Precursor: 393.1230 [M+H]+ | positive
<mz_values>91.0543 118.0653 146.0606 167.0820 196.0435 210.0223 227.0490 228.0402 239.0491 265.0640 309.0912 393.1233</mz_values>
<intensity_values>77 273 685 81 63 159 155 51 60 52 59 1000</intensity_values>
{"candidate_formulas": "C17H20N4O5S (+0.7 ppm), C18H21F4O3P (-1.8 ppm), C17H17FN4O6 (+6.4 ppm), C12H18F2N8O3S (-8.5 ppm); 163 CHNOPSFCl formulas within 10 ppm", "formula": "C17H20N4O5S", "diagnostic_ions": "91.0543 = benzyl/tropylium", "smiles": "c1c(S(=O)(=O)NCC2CCC(c3nc(C)no3)O2)ccc2c1C(=O)NCC2", "instrument": "Bruker timsTOF Pro 2", "collision_energy": "20/40/60 eV combined", "ccs": "181.5"}
